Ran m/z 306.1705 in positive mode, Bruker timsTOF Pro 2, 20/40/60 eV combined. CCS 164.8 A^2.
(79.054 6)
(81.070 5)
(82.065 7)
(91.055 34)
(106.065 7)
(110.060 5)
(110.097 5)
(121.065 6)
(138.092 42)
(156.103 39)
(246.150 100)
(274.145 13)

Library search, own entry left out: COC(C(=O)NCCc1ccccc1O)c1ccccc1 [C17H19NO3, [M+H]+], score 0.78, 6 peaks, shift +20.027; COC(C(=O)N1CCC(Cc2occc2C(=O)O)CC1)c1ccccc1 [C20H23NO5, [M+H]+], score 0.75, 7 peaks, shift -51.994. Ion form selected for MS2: [M+H]+. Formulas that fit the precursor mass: C17H23NO4 (+1.7 ppm), C14H24FNO5 (-2.1 ppm), C12H24ClN5O2 (+4.5 ppm), C15H28FNS2 (-4.9 ppm), C17H24ClN3 (-8.7 ppm); 18 CHNOPSFCl formulas within 10 ppm. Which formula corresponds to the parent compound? C17H23NO4. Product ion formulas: 274.145 C16H20NO3+; 246.150 C15H20NO2+; 156.103 C8H14NO2+; 138.092 C8H12NO+; 121.065 C8H9O+; 106.065 C7H8N+; 91.055 C7H7+; 82.065 C5H8N+. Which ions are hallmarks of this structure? 91.055 = benzyl/tropylium. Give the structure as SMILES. COC(C(=O)N1CCCCC1CCC(=O)O)c1ccccc1. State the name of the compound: 3-[1-(2-methoxy-2-phenylacetyl)piperidin-2-yl]propanoic acid.
